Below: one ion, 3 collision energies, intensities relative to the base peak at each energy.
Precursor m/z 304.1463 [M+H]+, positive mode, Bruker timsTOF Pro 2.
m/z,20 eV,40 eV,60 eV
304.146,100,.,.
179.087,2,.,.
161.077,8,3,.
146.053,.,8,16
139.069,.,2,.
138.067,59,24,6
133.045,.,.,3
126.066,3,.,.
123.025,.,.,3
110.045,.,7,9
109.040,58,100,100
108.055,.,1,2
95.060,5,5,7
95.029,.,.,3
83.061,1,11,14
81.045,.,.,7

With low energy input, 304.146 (C16H19FN3O2+) is the prominent product ion; with high energy input, 109.040 (C5H5N2O+) is.
Q: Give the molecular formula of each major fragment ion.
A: 146.053 C10H7F+, 109.040 C5H5N2O+, 83.061 C4H7N2+
Q: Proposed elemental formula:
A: C16H18FN3O2
Q: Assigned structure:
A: Cn1nccc1C(=O)NCC1CCOC1c1ccc(F)cc1
Q: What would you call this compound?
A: N-{[(2R,3S)-2-(4-fluorophenyl)oxolan-3-yl]methyl}-1-methyl-1H-pyrazole-5-carboxamide
